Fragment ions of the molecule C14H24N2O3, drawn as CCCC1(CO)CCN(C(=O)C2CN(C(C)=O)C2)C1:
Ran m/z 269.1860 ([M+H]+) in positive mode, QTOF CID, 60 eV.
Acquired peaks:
[68.050,66] <C4H6N+>; [70.066,102] <C4H8N+>; [77.039,45]; [79.055,101] <C6H7+>; [81.070,108] <C6H9+>; [82.065,197] <C5H8N+>; [83.073,112] <C5H9N+>; [84.081,165] <C5H10N+>; [86.060,52] <C4H8NO+>; [91.055,50] <C7H7+>; [95.085,77] <C7H11+>; [96.081,156] <C6H10N+>; [98.097,229] <C6H12N+>; [126.128,1000] <C8H16N+>; [138.092,117] <C8H12NO+>; [144.139,256] <C8H18NO+>
